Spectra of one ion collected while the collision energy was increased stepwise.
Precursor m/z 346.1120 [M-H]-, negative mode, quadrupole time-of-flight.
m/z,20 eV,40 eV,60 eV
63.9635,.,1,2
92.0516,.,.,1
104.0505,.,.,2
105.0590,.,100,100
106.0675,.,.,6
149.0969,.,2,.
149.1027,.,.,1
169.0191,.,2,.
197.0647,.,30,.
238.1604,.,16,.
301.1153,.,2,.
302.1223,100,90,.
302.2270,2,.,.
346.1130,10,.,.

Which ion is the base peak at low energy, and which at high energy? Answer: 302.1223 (C17H20NO2S-) and 105.0590 (C7H7N-), respectively.
FRAGMENTS	302.1223 C17H20NO2S-, 197.0647 C10H13O2S-, 105.0590 C7H7N-
FORMULA	C18H21NO4S
SMILES	CC(C)(C)c1ccccc1S(=O)(=O)Nc1cccc(CC(=O)O)c1
